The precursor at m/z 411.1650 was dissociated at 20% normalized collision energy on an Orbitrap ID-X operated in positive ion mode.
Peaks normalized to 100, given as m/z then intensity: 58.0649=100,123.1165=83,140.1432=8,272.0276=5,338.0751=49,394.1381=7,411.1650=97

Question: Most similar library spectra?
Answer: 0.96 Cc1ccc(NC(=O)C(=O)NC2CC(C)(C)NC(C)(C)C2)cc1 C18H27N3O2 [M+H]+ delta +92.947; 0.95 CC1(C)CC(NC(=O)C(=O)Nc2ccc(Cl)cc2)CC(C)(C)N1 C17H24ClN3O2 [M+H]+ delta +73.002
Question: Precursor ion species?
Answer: [M+H]+
Question: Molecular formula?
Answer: C20H31BrN2O2
Question: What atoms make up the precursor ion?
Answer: C20H32BrN2O2+
Question: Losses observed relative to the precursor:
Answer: H3N (ammonia) to 394.1381
Question: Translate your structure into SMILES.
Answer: CC(C)c1ccc(OCC(=O)NC2CC(C)(C)NC(C)(C)C2)c(Br)c1
